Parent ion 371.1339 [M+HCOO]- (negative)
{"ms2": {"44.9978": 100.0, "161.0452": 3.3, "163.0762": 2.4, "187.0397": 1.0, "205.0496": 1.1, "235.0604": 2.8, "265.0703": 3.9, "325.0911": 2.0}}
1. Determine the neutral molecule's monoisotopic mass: 326.1366
2. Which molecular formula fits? C16H22O7
3. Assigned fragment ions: 265.0703 C13H13O6-, 161.0452 C6H9O5-, 44.9978 CHO2-
4. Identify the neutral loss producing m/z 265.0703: C4H10O3
5. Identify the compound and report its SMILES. C=CCc1ccc(OC2OC(CO)C(O)C(O)C2O)c(OC)c1
6. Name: Eugenyl glucoside
7. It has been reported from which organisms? Sedum sarmentosum, Salvia officinalis, Helichrysum arenarium and 8 more
8. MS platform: Orbitrap ID-X
9. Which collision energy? NCE 20
